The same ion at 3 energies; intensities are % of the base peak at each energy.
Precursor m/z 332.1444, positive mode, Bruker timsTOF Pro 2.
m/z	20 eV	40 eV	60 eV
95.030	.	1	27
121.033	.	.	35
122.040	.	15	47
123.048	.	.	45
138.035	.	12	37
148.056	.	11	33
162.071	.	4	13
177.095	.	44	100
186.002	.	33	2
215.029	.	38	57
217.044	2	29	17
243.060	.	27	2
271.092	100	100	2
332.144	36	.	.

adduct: [M+H]+
fragments: 271.092 C12H16FN2O2S+, 243.060 C10H12FN2O2S+, 217.044 C8H10FN2O2S+, 215.029 C8H8FN2O2S+, 186.002 C7H5FNO2S+, 162.071 C10H9FN+, 148.056 C9H7FN+, 122.040 C7H5FN+
formula: C14H22FN3O3S
smiles: C1CC(NCCO)CCN1c1ccc(S(=O)(=O)NC)cc1F
